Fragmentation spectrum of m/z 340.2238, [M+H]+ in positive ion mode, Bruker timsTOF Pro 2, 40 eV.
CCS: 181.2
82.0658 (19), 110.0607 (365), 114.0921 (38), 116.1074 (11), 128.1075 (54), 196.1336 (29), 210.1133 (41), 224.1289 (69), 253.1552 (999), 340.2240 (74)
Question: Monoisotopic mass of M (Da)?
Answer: 339.2158
Question: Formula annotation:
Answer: C17H29N3O4
Question: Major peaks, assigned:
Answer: 253.1552 C13H21N2O3+, 224.1289 C12H18NO3+, 110.0607 C6H8NO+
Question: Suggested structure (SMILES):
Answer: O=C1CC(C(=O)N2CCC(CO)CC2)CN1CCN1CCOCC1
